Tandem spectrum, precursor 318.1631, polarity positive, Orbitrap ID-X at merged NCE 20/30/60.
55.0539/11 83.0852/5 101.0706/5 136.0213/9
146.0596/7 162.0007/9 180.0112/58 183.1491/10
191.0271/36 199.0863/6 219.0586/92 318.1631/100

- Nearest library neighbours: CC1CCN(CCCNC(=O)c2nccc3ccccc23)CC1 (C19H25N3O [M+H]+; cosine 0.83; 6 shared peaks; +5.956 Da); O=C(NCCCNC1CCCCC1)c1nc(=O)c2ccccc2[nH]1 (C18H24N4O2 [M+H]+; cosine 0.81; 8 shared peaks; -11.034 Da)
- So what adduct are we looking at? [M+H]+
- Write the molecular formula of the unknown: C17H23N3OS
- Main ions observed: 219.0586 C11H11N2OS+; 191.0271 C9H7N2OS+; 183.1491 C10H19N2O+; 162.0007 C8H4NOS+; 136.0213 C7H6NS+; 101.0706 C4H9N2O+; 83.0852 C6H11+; 55.0539 C4H7+
- Top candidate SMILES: O=C(NCCCNC1CCCCC1)c1nc2ccccc2s1
